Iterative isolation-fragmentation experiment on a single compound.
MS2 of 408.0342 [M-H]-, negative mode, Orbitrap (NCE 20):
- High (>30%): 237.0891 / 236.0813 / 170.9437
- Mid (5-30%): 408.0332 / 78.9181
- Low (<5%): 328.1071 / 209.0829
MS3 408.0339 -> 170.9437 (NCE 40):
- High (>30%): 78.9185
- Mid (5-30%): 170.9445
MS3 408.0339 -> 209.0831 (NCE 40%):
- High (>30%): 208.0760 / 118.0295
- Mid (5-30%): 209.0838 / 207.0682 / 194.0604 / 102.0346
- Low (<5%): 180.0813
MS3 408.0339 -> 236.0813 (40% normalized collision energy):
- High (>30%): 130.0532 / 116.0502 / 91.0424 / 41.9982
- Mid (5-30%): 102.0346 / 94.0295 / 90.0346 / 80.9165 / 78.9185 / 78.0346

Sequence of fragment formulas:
C20H15BrN3O2- -(C6H4BrN2O)-> C14H11NO-
C20H15BrN3O2- -(C6H5BrO)-> C14H10N3O-
formula: C20H16BrN3O2
smiles: O=C(NN=Cc1ccncc1)c1ccc(COc2ccccc2Br)cc1
